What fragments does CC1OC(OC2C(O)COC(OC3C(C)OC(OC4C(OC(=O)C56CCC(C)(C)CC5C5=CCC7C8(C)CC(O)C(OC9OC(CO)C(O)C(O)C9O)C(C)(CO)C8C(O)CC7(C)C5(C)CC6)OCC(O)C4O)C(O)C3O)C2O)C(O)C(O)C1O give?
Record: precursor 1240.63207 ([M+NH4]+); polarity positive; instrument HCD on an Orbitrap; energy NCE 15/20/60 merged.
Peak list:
mz	Abund	Ion
469.33228	100
451.32054	83
279.10754	77	C11H19O8+
83.04883	55	C5H7O+
225.07570	52
111.04355	51	C6H7O2+
293.12399	48	C12H21O8+
243.08621	48	C11H15O6+
439.32022	43
129.05418	37	C6H9O3+
309.11813	33	C12H21O9+
97.02842	31	C5H5O2+
